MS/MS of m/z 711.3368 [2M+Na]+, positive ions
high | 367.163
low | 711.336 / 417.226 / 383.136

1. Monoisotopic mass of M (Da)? 344.1736
2. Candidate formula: C19H24N2O4
3. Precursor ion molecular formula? C38H48N4NaO8+
4. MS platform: Bruker timsTOF Pro 2
5. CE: stepped 20/40/60 eV
6. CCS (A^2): 272.3
